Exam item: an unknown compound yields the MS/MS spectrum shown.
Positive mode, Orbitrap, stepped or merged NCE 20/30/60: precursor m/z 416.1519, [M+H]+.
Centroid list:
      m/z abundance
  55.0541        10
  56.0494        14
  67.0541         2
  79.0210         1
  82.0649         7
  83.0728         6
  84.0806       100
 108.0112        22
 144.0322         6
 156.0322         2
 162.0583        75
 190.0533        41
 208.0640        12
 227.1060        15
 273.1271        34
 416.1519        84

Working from [M+H]+: M = 416.1519 - 1.0073 = 415.1446 Da.
Elemental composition C17H26ClN5O3S (+0.3 ppm, RDBE 7), picked from 77 formulas within 5 ppm.
Annotated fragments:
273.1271 C12H21N2O3S+, loss of C5H6ClN3
227.1060 C10H16ClN4+, loss of C7H11NO3S
190.0533 C7H12NO3S+, loss of C10H15ClN4
162.0583 C6H12NO2S+, loss of C11H15ClN4O
108.0112 C2H6NO2S+, loss of C15H21ClN4O
84.0806 C5H10N+, loss of C12H17ClN4O3S; tetrahydropyridinium (piperidine type)
56.0494 C3H6N+, loss of C14H21ClN4O3S
It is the C17H26ClN5O3S compound drawn as CN(c1ncc(Cl)cn1)C1CCN(C(=O)C2CCN(S(C)(=O)=O)CC2)CC1.
